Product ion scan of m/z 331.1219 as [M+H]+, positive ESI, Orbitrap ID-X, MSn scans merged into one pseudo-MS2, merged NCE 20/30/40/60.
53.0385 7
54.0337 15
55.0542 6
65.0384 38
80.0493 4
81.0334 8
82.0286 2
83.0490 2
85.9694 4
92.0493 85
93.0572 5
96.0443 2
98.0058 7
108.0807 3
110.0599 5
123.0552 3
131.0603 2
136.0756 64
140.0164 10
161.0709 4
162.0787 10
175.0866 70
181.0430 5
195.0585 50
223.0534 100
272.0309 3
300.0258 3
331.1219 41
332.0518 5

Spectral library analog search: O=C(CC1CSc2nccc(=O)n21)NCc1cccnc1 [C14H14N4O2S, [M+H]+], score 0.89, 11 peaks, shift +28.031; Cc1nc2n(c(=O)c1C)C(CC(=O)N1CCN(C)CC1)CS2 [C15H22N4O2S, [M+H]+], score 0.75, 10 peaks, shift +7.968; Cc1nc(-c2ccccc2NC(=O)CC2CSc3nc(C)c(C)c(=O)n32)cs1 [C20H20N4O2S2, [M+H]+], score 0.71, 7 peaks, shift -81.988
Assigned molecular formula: C16H18N4O2S
Which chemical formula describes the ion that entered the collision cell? C16H19N4O2S+
Major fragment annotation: 223.0534 C10H11N2O2S+, 195.0585 C9H11N2OS+, 175.0866 C10H11N2O+, 92.0493 C6H6N+, 54.0337 C3H4N+
Neutral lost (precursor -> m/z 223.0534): C6H8N2
Q: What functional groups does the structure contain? amide, thioether, pyridine, pyrimidine
Inferred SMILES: CCc1cc(=O)n2c(n1)SCC2CC(=O)NCc1ccncc1
